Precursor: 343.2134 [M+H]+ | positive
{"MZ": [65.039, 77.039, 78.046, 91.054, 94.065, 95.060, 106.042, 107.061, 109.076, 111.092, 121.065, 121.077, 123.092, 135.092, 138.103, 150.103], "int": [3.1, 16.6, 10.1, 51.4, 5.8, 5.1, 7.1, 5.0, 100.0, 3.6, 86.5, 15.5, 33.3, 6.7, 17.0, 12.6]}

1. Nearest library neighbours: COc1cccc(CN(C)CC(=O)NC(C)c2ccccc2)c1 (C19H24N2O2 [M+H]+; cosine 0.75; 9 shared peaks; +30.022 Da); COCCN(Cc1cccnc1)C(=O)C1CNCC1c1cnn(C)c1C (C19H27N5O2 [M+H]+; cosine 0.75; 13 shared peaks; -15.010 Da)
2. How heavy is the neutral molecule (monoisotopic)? 342.2056
3. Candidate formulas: C19H26N4O2 (+1.6 ppm), C11H30N6O4S (+3.5 ppm), C13H31ClN4O4 (+8.0 ppm); 33 CHNOPSFCl formulas within 10 ppm
4. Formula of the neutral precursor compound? C19H26N4O2
5. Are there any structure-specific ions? 91.054 = benzyl/tropylium, 77.039 = phenyl
6. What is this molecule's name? (3R,4S)-4-(1,5-dimethyl-1H-pyrazol-4-yl)-N-[(3-methoxyphenyl)methyl]-N-methylpyrrolidine-3-carboxamide
7. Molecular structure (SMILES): COc1cccc(CN(C)C(=O)C2CNCC2c2cnn(C)c2C)c1
8. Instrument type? Bruker timsTOF Pro 2
9. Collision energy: 60 eV
10. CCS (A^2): 183.4
